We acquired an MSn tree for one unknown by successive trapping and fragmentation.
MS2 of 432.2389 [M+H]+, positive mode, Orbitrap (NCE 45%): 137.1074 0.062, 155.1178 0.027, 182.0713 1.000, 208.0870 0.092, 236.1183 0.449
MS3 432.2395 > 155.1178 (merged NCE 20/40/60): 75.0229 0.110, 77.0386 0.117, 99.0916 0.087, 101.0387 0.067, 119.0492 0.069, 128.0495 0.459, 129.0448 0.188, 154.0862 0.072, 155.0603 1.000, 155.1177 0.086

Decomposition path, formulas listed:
C25H30N5O2+ -(C17H15N3O)-> C8H15N2O+
1. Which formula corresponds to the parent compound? C25H29N5O2
2. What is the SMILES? C1CC(OCC#CCN2CCN(C(C)=O)CC2)CCN1c1nc2ccccc2cc1C#N
